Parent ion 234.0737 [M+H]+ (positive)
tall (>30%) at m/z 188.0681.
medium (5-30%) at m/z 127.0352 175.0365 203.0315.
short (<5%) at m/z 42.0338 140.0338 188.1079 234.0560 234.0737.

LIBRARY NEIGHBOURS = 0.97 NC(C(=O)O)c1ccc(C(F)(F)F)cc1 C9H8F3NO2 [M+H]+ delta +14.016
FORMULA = C10H10F3NO2
SMILES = CNC(C(=O)O)c1ccc(C(F)(F)F)cc1
INSTRUMENT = Orbitrap ID-X
COLLISION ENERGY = NCE 30
